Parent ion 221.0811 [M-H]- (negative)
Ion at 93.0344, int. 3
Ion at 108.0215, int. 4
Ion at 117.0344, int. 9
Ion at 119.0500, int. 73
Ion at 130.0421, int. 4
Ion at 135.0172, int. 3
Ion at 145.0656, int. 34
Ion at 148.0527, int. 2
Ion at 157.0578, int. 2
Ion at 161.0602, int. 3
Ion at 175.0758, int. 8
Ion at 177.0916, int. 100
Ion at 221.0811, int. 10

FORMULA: C12H14O4
NEUTRAL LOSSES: CO2 (carbon dioxide) to 177.0916
GROUPS: carboxylic acid; phenol; benzene ring
SMILES: c1(C2(C(=O)O)CCOCC2)ccc(O)cc1
INSTRUMENT: Orbitrap ID-X, MSn scans merged into one pseudo-MS2
COLLISION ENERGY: merged NCE 15/20/40/60
